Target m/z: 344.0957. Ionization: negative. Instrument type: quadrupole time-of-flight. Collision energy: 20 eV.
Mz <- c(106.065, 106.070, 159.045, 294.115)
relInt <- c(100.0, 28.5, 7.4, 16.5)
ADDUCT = [M-H]-
FORMULA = C18H19NO4S
FRAGMENTS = 106.065 C7H8N-
SMILES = Cc1ccc(NC(=O)CS(=O)Cc2cccc3c2OCCO3)cc1
